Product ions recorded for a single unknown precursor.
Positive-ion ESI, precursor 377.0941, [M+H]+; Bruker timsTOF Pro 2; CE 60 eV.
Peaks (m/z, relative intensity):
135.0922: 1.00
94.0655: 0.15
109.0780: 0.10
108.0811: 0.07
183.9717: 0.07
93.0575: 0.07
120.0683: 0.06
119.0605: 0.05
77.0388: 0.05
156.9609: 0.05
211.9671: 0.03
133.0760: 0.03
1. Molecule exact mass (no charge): 376.0858
2. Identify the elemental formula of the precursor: C18H19Cl2N4O+
3. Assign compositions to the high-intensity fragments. 135.0922 C8H11N2+, 109.0780 C6H9N2+, 94.0655 C6H8N+
4. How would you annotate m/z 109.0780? C6H9N2+
5. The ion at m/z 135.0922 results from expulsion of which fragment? C10H8Cl2N2O
6. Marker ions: 77.0388 = phenyl
7. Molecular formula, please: C18H18Cl2N4O
8. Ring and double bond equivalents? 11
9. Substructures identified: amide, benzene ring, indole, pyrazole, aryl chloride
10. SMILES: c1cc(Cl)cc2c(Cl)c(C(=O)N(C)C3CCCc4c3cnn4C)[nH]c12
